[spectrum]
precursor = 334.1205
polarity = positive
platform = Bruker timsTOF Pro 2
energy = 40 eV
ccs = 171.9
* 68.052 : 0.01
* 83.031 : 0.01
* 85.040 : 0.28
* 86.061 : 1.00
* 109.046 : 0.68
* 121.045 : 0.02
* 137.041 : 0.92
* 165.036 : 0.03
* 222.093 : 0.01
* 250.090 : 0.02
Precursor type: [M+H]+. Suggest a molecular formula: C16H16FN3O4. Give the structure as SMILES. c1c(F)ccc2c1CC(C(=O)N1CCOCC1c1nnc(C)o1)O2. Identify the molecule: 4-(5-fluoro-2,3-dihydro-1-benzofuran-2-carbonyl)-3-(5-methyl-1,3,4-oxadiazol-2-yl)morpholine.
